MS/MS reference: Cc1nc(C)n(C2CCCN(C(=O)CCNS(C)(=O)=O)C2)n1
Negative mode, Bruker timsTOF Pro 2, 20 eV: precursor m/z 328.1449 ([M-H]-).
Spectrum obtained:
```text
328.145 → 1.000 [C13H22N5O3S-]
96.057 → 0.859 [C4H6N3-]
221.141 → 0.417 [C11H17N4O-]
231.081 → 0.076 [C9H15N2O3S-]
286.134 → 0.052 [C11H20N5O2S-]
```
